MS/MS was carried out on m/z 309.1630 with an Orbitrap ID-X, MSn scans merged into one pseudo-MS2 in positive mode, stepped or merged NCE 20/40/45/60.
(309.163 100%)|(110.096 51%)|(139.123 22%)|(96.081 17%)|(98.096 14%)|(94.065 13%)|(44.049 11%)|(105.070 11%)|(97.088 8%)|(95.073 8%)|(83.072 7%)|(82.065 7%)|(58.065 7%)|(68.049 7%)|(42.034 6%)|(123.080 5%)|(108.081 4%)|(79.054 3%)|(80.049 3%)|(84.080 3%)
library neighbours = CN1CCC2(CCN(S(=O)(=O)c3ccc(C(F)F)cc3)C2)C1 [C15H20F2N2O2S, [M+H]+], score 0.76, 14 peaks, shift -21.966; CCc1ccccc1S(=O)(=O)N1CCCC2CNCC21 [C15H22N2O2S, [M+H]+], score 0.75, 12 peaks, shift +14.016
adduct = [M+H]+
candidate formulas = C16H24N2O2S (-0.4 ppm), C13H25FN2O3S (-4.1 ppm), C11H19F3N6O (-4.9 ppm); 13 CHNOPSFCl formulas within 5 ppm
formula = C16H24N2O2S
smiles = Cc1ccc(S(=O)(=O)N2CC3CCN(C)CC3C2)c(C)c1
